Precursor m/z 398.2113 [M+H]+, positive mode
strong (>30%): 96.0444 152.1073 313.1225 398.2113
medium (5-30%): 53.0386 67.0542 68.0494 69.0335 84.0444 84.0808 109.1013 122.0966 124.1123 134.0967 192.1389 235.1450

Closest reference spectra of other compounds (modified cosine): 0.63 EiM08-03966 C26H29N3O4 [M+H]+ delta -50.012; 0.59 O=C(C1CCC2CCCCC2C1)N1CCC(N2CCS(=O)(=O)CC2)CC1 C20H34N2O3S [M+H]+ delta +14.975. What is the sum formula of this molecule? C19H31N3O4S. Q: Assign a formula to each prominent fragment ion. 313.1225 C14H21N2O4S+, 152.1073 C9H14NO+, 96.0444 C5H6NO+. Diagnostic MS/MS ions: 84.0808 = tetrahydropyridinium (piperidine type). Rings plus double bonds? 6. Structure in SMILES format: CC(C)C1C(=O)N(S(C)(=O)=O)C2CCN(C(=O)C=CCN3CCCCC3)C12. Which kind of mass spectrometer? Orbitrap ID-X. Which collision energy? stepped or merged NCE 20/45/60.
